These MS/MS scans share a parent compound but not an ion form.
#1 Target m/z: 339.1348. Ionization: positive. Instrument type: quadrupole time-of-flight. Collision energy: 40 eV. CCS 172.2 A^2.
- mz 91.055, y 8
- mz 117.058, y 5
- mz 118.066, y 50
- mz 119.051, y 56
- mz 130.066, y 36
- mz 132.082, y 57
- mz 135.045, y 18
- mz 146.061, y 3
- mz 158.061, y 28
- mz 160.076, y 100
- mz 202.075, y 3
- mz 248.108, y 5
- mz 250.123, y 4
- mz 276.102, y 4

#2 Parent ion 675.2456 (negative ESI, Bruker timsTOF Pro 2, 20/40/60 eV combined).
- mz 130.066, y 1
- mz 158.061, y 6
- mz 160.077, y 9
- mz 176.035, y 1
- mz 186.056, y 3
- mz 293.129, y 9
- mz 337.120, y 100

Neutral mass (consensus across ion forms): 338.1275 from 339.1348 as [M+H]+, 338.1264 from 675.2456 as [2M-H]-
1. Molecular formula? C19H18N2O4
2. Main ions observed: from the [2M-H]- precursor, 337.120 C19H17N2O4-; 293.129 C18H17N2O2-; 186.056 C11H8NO2-; 160.077 C10H10NO-; 158.061 C10H8NO-
3. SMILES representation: C1C(=O)N(C)c2ccccc2C1C(=O)NCc1cccc(C(=O)O)c1
